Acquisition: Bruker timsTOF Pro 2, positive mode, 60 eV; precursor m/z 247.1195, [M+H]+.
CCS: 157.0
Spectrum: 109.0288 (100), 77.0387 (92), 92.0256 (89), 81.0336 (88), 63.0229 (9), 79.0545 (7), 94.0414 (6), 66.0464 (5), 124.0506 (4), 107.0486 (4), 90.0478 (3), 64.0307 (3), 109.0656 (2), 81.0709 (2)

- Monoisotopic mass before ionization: 246.1117
- Ion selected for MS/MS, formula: C12H15N4O2+
- Main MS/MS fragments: 109.0288 C6H5O2+; 92.0256 C4H2N3+; 77.0387 C6H5+
- Suggest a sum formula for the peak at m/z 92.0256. C4H2N3+
- Which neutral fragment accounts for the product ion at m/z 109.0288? C6H10N4
- Is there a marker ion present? 77.0387 = phenyl
- Molecular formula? C12H14N4O2
- DBE: 8
- Groups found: methoxy; benzene ring
- Elucidated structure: COc1ccc(OCc2nnnn2C2CC2)cc1
